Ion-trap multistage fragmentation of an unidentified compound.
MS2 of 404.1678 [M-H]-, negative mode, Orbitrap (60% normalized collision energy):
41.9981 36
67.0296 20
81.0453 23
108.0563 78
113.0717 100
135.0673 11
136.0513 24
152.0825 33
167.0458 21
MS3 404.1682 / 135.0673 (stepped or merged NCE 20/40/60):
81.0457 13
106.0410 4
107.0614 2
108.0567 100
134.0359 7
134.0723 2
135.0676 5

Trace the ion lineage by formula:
C17H22N7O5-, minus C11H15N3O5 gives C6H7N4-
Formula: C17H23N7O5
Smiles: CN1C(=O)CC(C(=O)NC(Cc2cnc[nH]2)C(=O)N2CCCC2C(N)=O)NC1=O
Name: Taltirelin
